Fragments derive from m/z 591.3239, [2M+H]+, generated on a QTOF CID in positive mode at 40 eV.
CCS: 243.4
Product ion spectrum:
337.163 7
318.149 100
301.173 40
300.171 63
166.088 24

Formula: C19H21NO2
Groups: amide, methoxy, benzene ring
Smiles: COc1cccc(CC(=O)NC2CCCc3ccccc32)c1
